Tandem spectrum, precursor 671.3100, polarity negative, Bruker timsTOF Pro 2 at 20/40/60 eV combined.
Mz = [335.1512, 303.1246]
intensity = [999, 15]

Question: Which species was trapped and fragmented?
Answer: [2M-H]-
Question: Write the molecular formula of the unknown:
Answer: C19H20N4O2
Question: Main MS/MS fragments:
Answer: 335.1512 C19H19N4O2-
Question: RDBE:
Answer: 12
Question: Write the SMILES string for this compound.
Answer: COc1ccc(C(=O)N2CCCC(c3nc4ccccc4[nH]3)C2)cn1
Question: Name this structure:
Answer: 2-[1-(6-methoxypyridine-3-carbonyl)piperidin-3-yl]-1H-1,3-benzodiazole
